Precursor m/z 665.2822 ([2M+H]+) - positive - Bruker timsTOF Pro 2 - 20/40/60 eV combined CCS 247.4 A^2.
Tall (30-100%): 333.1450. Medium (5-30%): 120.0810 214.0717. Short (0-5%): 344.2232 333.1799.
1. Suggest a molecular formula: C17H20N2O5
2. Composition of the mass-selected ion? C34H41N4O10+
3. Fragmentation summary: 333.1450 C17H21N2O5+; 214.0717 C9H12NO5+; 120.0810 C8H10N+
4. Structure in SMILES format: Cc1ccc(N2CC(C(=O)N3CCOC(C(=O)O)C3)CC2=O)cc1
